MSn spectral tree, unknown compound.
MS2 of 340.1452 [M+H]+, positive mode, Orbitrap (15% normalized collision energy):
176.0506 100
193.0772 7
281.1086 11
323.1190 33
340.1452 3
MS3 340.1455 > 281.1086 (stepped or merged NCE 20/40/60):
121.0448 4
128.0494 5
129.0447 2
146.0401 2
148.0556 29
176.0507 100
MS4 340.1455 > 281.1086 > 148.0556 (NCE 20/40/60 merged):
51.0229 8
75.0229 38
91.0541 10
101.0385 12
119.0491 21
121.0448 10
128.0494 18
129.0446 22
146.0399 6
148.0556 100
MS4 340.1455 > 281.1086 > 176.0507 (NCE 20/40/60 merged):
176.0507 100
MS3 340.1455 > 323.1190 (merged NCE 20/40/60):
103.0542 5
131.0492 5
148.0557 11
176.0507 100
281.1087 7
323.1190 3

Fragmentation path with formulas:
C19H19FN3O2+ -(C2H5NO)-> C17H14FN2O+ -(C8H7NO)-> C9H7FN+
C19H19FN3O2+ -(C2H5NO)-> C17H14FN2O+ -(C7H7N)-> C10H7FNO+
C19H19FN3O2+ -(H3N)-> C19H16FN2O2+
- Which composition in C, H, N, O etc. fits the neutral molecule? C19H18FN3O2
- Structure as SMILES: Cn1cc(C(=O)NC(CC(N)=O)c2ccccc2)c2cc(F)ccc21
